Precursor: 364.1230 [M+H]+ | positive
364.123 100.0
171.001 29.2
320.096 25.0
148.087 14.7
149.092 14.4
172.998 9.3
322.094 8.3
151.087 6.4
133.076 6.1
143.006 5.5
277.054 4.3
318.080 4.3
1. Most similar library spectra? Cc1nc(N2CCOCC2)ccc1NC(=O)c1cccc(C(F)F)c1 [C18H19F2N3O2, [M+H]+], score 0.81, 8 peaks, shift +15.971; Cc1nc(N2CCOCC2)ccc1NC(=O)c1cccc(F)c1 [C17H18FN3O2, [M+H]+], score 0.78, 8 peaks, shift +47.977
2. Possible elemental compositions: C10H21Cl2F2N7O (+1.2 ppm), C18H19ClFN3O2 (+2.0 ppm), C14H12F3N9 (-2.9 ppm), C16H23F2NO2S2 (+5.2 ppm); 95 CHNOPSFCl formulas within 10 ppm
3. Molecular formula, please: C18H19ClFN3O2
4. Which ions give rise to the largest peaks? 320.096 C16H16ClFN3O+, 171.001 C8H5ClFO+, 148.087 C8H10N3+, 143.006 C7H5ClF+, 133.076 C8H9N2+
5. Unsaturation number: 10
6. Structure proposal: Cc1ccc(C(=O)Nc2ccc(N3CCOCC3)nc2C)c(F)c1Cl
7. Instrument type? Bruker timsTOF Pro 2
8. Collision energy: stepped 20/40/60 eV
9. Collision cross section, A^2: 191.1
